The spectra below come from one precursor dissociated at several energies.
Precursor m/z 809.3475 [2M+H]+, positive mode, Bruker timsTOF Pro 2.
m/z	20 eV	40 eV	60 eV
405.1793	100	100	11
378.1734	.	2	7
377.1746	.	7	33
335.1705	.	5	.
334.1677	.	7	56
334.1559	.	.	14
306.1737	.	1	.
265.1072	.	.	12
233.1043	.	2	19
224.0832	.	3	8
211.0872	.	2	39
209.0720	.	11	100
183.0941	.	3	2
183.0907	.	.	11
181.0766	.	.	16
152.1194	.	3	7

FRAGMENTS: 405.1793 C20H21N8O2+
FORMULA: C20H20N8O2
SMILES: Cc1c(C(=O)N2CCCC(c3nc(=O)[nH][nH]3)C2)nnn1-c1cccc2cccnc12
